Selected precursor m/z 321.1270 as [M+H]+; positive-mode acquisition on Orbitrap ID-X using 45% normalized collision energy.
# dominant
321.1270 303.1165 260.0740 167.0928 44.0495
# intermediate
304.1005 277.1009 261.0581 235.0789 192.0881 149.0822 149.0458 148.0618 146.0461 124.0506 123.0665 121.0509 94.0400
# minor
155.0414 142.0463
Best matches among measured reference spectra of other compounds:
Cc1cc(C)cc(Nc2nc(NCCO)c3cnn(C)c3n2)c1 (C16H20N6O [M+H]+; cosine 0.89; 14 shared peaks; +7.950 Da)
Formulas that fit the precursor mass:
C14H14F2N6O (0.0 ppm), C24H16O (-1.2 ppm), C13H18F2N2O5 (+4.2 ppm), C13H18F6O2 (-4.3 ppm), C11H20F4N2O2S (+4.9 ppm); 30 CHNOPSFCl formulas within 5 ppm
Based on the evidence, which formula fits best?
C14H14F2N6O
Can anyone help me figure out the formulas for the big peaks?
304.1005 C14H12F2N5O+, 303.1165 C14H13F2N6+, 277.1009 C12H11F2N6+, 260.0740 C12H8F2N5+, 192.0881 C8H10N5O+, 148.0618 C6H6N5+, 146.0461 C6H4N5+, 44.0495 C2H6N+
Moieties:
alcohol; aniline nitrogen; benzene ring; pyrazole; pyrimidine; aryl fluoride
Give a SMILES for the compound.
c1(NCCO)nc(Nc2ccc(F)c(F)c2)nc2c1cnn2C
What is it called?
2-((6-((3,4-difluorophenyl)amino)-1-methyl-1H-pyrazolo[3,4-d]pyrimidin-4-yl)amino)ethanol
